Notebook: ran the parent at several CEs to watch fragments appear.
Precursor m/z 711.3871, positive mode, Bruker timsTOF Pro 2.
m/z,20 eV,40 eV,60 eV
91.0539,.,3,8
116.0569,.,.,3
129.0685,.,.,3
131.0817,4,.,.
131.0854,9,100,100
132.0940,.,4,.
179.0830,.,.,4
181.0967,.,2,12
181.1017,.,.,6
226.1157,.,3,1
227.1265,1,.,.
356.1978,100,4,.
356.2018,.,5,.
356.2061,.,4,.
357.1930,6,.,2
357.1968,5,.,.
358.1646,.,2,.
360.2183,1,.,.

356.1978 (C20H26N3O3+) dominates at low energy and 131.0854 (C10H11+) at high energy.
Q: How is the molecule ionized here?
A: [2M+H]+
Q: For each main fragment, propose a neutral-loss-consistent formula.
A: 356.1978 C20H26N3O3+, 181.0967 C9H13N2O2+, 131.0854 C10H11+
Q: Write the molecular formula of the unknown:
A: C20H25N3O3
Q: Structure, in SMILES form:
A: CC12CN(CC(=O)NC(c3ccccc3)C3CC3)CC1(C)C(=O)NC2=O
